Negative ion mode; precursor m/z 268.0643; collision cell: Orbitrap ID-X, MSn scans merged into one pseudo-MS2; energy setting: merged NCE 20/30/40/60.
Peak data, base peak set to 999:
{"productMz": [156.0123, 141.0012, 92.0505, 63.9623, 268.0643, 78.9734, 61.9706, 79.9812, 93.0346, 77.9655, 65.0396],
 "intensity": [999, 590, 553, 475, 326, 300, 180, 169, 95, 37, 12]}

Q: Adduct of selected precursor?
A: [M-H]-
Q: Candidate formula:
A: C12H15NO4S
Q: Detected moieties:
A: carboxylic acid; sulfonamide; benzene ring
Q: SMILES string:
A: O=C(O)C1(NS(=O)(=O)c2ccccc2)CCCC1
